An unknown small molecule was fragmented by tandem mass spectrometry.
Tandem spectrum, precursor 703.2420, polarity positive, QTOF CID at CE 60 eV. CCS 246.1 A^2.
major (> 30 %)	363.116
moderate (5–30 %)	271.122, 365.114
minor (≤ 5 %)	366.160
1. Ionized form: [2M+Na]+
2. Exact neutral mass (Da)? 340.1257
3. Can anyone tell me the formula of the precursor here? C32H42F2N4NaO6S2+
4. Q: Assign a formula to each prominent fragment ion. 271.122 C14H17FN2NaO+
5. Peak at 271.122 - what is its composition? C14H17FN2NaO+
6. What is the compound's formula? C16H21FN2O3S
7. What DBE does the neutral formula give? 7
8. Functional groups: amide, sulfonamide, benzene ring, pyrrolidine, aryl fluoride
9. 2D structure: O=C(CN1CCCS1(=O)=O)N1CCCC1Cc1cccc(F)c1
